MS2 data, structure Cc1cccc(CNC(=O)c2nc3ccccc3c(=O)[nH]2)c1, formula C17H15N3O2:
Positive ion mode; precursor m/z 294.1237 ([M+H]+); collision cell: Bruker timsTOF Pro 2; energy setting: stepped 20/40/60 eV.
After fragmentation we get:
# Dominant, above 30% of base peak
105.070 [C8H9+]
# Intermediate, 5-30%
77.039 [C6H5+], 79.054 [C6H7+], 103.055 [C8H7+], 294.124 [C17H16N3O2+]
CCS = 174.8
